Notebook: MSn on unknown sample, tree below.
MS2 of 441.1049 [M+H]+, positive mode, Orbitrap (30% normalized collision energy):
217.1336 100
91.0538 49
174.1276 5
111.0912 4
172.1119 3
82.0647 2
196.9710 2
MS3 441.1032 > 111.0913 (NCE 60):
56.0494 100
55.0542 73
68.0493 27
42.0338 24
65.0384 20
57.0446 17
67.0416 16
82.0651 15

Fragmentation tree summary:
C20H22BrN6O+ -(C14H11BrN4O)-> C6H11N2+
FORMULA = C20H21BrN6O
SMILES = O=C(NC1CCN(Cc2ccccc2)CC1)c1nnn(-c2ccc(Br)cc2)n1
